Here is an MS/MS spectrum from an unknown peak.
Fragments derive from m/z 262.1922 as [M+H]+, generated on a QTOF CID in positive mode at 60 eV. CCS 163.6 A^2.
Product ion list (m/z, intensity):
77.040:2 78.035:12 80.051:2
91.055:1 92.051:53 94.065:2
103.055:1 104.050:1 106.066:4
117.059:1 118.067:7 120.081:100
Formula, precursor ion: C15H24N3O+. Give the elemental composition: C15H23N3O. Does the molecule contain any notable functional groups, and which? amide, secondary amine, pyridine, piperazine. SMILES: CC1CN(C(=O)CCCc2ccccn2)CC(C)N1.
